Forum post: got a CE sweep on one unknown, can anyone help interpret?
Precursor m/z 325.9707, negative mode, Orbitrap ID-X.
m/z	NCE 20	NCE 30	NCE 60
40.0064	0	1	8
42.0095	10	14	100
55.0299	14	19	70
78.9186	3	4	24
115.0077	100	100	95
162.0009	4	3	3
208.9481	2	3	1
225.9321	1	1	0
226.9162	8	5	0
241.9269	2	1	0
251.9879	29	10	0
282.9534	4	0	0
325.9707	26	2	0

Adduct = [M-H]-
Fragments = 115.0077 C2H3N4S-; 78.9186 Br-
Formula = C10H10BrN5OS
Smiles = Cn1nnnc1SCC(=O)Nc1cccc(Br)c1
Name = N-(3-bromophenyl)-2-[(1-methyl-1H-tetraazol-5-yl)sulfanyl]acetamide
